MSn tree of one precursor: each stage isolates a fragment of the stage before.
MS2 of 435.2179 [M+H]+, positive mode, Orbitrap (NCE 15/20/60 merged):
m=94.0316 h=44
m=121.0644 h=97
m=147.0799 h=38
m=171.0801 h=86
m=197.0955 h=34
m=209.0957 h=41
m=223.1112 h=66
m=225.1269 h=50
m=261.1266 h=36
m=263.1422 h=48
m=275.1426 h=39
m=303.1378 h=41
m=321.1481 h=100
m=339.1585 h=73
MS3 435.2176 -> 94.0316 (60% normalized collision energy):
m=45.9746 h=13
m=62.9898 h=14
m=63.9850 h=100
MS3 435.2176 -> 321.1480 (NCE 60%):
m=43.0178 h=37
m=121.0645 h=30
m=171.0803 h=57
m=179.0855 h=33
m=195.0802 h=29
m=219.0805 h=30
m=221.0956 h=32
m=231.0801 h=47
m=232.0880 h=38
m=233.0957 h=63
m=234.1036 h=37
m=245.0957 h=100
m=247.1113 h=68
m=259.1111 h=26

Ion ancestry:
C24H32FO6+ -(C3H11FO3)-> C21H21O3+
Q: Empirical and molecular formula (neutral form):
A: C24H31FO6
Q: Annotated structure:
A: CC1(C)OC2CC3C4CC(F)C5=CC(=O)C=CC5(C)C4C(O)CC3(C)C2(C(=O)CO)O1
Q: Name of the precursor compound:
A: flunisolide
